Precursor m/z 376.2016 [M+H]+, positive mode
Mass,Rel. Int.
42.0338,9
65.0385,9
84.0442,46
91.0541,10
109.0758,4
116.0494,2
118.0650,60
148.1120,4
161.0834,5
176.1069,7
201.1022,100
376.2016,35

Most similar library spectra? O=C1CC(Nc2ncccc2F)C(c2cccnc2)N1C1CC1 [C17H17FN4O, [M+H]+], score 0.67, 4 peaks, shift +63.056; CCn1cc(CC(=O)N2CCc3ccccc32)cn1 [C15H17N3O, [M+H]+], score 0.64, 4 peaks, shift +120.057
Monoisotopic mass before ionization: 375.1947
What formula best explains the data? C23H25N3O2
Structure, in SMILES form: Cc1ccc(-c2nc(C)cc(OCC(=O)Nc3c(C)cc(C)cc3C)n2)cc1
Which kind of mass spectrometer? Orbitrap ID-X, MSn scans merged into one pseudo-MS2
CE: stepped or merged NCE 20/40/45/60
